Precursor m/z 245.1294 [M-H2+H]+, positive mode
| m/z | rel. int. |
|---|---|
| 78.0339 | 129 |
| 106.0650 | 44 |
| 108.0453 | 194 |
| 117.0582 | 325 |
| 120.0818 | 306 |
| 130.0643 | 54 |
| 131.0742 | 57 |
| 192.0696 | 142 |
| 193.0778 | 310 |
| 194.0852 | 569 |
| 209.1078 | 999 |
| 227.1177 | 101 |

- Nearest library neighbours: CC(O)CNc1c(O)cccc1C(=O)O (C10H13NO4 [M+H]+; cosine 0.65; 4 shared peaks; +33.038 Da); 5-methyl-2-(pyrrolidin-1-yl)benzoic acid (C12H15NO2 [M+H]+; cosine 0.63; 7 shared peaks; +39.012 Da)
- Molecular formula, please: C14H18N2O2
- MS2 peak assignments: 227.1177 C14H15N2O+, 209.1078 C14H13N2+, 194.0852 C13H10N2+, 193.0778 C13H9N2+, 131.0742 C9H9N+, 120.0818 C8H10N+, 117.0582 C8H7N+, 78.0339 C5H4N+
- What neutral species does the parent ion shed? H2O (water) to 227.1177, H4O2 (two waters) to 209.1078
- Report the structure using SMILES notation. c1ccc(C#N)cc1CNCC1(O)CCOCC1
- Instrument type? Bruker timsTOF Pro 2
- CE: 20/40/60 eV combined
- CCS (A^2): 151.2
